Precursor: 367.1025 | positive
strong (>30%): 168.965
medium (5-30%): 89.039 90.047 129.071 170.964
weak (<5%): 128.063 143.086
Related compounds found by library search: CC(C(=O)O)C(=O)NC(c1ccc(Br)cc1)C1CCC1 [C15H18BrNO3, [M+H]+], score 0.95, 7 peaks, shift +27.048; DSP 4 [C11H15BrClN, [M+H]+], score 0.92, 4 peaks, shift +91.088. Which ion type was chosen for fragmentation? [M+H]+. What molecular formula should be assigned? C17H23BrN2O2. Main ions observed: 168.965 C7H6Br+; 143.086 C11H11+. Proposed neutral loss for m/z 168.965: C10H18N2O2. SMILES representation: CC1COCCN1C(=O)NC(c1ccc(Br)cc1)C1CCC1. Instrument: Bruker timsTOF Pro 2. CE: 60 eV. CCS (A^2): 180.9.
